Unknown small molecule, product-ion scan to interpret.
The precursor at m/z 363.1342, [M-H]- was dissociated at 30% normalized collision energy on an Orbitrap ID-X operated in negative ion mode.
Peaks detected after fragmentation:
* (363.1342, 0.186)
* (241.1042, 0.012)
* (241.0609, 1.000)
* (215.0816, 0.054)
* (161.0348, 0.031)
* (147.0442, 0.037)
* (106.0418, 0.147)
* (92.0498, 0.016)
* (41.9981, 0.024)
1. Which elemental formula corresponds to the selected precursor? C21H19N2O4-
2. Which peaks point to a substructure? 41.9981 = cyanate
3. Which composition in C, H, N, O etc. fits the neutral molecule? C21H20N2O4
4. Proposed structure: COc1ccc(CC(=O)Nc2cccc(C(=O)NCc3ccco3)c2)cc1
